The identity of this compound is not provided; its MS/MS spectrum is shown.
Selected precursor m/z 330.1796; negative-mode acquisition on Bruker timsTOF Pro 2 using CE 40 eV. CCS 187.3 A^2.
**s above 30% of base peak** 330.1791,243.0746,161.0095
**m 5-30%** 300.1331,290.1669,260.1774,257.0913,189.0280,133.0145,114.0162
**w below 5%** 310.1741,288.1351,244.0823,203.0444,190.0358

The [M-H]- assignment implies a neutral mass of 330.1796 + 1.0073 = 331.1869 Da.
Within 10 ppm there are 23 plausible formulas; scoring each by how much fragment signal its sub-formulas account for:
C14H21N9O -0.1 ppm, 47%
C16H24F3N3O -0.8 ppm, 66%
C14H29N5S2 +1.3 ppm, 44%
With C16H24F3N3O, the peak at m/z 161.0095 becomes C6H2F3NO-; with C14H21N9O it stays unassigned.
Selected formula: C16H24F3N3O (error -0.8 ppm, RDBE 5).
Fragment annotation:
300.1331 C14H17F3N3O-, loss of C2H6
290.1669 C16H21FN3O-, loss of F2H2
260.1774 C15H22N3O-, loss of CHF3
257.0913 C12H12F3N2O-, loss of C4H11N
243.0746 C11H10F3N2O-, loss of C5H13N
189.0280 C7H4F3N2O-, loss of C9H19N
161.0095 C6H2F3NO-, loss of C10H21N2
133.0145 C5H2F3N-, loss of C11H21N2O
114.0162 C5H2F2N-, loss of C11H21FN2O
Here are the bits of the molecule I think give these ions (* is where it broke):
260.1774 *c1cc(C(=O)N2CCC(CN(C)C(C)C)CC2)c[nH]1
257.0913 *CC1CCN(C(=O)c2c[nH]c(C(F)(F)F)c2)CC1
243.0746 *C1CCN(C(=O)c2c[nH]c(C(F)(F)F)c2)CC1
161.0095 *C(=O)c1c[nH]c(C(F)(F)F)c1
Pretty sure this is CC(C)N(C)CC1CCN(C(=O)c2c[nH]c(C(F)(F)F)c2)CC1 - formula checks out as C16H24F3N3O.
